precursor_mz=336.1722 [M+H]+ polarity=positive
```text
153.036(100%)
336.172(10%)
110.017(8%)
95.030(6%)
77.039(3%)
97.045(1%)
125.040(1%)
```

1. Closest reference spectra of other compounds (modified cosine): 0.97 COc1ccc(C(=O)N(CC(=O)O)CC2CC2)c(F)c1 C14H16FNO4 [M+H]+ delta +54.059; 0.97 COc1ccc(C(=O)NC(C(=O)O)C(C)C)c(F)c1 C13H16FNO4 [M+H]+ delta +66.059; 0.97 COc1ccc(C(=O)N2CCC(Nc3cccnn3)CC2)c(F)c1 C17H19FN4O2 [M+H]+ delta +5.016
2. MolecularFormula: C17H22FN3O3
3. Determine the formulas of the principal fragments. 153.036 C8H6FO2+; 95.030 C6H4F+
4. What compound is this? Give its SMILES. N1(C(=O)c2ccc(OC)cc2F)CCC2C(C1)NC(=O)N2C(C)C
5. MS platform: Bruker timsTOF Pro 2
6. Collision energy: stepped 20/40/60 eV
7. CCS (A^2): 174.6
